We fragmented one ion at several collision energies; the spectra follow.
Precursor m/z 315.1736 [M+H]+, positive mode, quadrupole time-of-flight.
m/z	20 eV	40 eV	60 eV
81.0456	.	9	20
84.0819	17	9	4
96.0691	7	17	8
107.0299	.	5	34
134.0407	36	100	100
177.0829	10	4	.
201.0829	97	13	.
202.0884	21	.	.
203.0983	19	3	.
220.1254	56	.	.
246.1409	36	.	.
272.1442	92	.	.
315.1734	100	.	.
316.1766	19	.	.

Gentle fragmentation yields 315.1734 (C16H20FN6+) as the main ion, while stronger fragmentation makes 134.0407 (C8H5FN+) the main ion.
Fragments	272.1442 C15H17FN4+; 246.1409 C14H17FN3+; 220.1254 C12H15FN3+; 203.0983 C12H12FN2+; 201.0829 C12H10FN2+; 177.0829 C10H10FN2+; 134.0407 C8H5FN+; 107.0299 C7H4F+
Formula	C16H19FN6
Smiles	CN(C)C1CN(Cc2ccc(C#N)cc2F)CC1n1ccnn1
